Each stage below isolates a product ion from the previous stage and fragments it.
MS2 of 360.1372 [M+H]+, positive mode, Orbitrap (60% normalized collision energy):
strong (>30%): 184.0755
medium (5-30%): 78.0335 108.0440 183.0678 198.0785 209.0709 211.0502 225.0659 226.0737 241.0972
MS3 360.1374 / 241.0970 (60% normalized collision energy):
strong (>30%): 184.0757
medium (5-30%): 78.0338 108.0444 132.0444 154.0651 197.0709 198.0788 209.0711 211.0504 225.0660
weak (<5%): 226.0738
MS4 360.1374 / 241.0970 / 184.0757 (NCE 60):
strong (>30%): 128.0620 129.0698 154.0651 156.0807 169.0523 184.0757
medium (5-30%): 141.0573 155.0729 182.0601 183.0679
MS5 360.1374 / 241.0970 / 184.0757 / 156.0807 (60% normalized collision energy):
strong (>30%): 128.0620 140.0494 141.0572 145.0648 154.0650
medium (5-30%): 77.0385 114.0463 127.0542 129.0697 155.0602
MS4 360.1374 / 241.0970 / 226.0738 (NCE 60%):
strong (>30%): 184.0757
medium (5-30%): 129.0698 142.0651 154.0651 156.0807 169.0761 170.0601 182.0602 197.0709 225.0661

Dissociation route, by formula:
C18H22N3O3S+, minus C4H9NOS gives C14H13N2O2+, minus C2H3NO gives C12H10NO+, minus CO gives C11H10N+
C18H22N3O3S+, minus C4H9NOS gives C14H13N2O2+, minus CH3 gives C13H10N2O2+
Give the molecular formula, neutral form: C18H21N3O3S
Which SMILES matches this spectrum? COc1cccnc1C(=O)Nc1cccc(CN=S2(=O)CCCC2)c1
